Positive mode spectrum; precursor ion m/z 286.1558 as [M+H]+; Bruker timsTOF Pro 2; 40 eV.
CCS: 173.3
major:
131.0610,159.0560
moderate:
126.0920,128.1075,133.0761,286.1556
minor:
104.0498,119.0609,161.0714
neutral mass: 285.1477
formula: C16H19N3O2
precursor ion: C16H20N3O2+
fragments: 159.0560 C9H7N2O+, 133.0761 C8H9N2+, 131.0610 C8H7N2+, 128.1075 C7H14NO+, 126.0920 C7H12NO+
smiles: O=C(Cc1c[nH]c2ncccc12)N1CCOC2CCCC21
